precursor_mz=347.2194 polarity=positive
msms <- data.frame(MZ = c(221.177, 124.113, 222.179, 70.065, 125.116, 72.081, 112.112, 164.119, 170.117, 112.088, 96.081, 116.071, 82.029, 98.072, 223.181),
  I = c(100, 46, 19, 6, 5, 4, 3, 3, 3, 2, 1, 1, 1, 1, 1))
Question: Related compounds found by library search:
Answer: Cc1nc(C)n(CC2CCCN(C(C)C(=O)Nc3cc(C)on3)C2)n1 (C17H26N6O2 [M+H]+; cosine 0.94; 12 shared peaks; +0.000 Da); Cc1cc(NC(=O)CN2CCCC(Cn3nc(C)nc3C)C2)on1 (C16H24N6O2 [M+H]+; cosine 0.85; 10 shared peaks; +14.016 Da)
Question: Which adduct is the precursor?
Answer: [M+H]+
Question: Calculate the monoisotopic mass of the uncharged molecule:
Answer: 346.2117
Question: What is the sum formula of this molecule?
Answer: C17H26N6O2
Question: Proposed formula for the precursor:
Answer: C17H27N6O2+
Question: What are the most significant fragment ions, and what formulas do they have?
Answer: 221.177 C12H21N4+; 124.113 C8H14N+; 70.065 C4H8N+
Question: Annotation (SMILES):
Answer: Cc1cc(NC(=O)C(C)N2CCCC(Cn3nc(C)nc3C)C2)on1
Question: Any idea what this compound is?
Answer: 2-{3-[(3,5-dimethyl-1H-1,2,4-triazol-1-yl)methyl]piperidin-1-yl}-N-(3-methyl-1,2-oxazol-5-yl)propanamide
Question: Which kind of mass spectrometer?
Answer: Bruker timsTOF Pro 2
Question: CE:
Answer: 40 eV
Question: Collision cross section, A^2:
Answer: 182.4
